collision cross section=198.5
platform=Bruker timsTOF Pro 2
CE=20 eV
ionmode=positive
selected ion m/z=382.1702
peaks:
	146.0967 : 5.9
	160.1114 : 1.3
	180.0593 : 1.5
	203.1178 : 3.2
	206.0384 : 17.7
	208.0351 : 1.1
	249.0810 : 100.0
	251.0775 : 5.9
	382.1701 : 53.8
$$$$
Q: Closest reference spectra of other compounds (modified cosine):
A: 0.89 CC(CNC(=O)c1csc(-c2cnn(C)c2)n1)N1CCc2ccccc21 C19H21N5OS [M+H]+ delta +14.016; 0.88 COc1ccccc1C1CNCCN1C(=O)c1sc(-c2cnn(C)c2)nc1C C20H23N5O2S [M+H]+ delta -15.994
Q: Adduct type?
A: [M+H]+
Q: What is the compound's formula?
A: C20H23N5OS
Q: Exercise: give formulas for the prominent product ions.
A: 249.0810 C11H13N4OS+, 206.0384 C9H8N3OS+, 203.1178 C12H15N2O+, 146.0967 C10H12N+
Q: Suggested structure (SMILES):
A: Cc1nc(-c2cnn(C)c2)sc1C(=O)NCCN1c2ccccc2CC1C
